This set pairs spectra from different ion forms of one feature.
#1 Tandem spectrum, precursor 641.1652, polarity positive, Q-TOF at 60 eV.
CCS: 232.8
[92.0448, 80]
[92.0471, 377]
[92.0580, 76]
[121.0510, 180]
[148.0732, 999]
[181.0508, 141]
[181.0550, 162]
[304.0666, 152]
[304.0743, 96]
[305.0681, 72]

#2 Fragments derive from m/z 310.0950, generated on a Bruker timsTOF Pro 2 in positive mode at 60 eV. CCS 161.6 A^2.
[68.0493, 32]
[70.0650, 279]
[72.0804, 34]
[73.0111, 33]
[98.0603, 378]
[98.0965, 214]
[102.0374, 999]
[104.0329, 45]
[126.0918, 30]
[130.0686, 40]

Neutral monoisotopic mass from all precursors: 309.0880 from 641.1652 as [2M+Na]+, 309.0877 from 310.0950 as [M+H]+.
{"formula": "C10H14F3N5OS", "fragments": "from the [M+H]+ precursor, 130.0686 C6H12NS+, 102.0374 C4H8NS+, 98.0965 C6H12N+, 98.0603 C5H8NO+, 70.0650 C4H8N+", "smiles": "CC(Sc1nnnn1CC(F)(F)F)C(=O)N1CCCC1"}
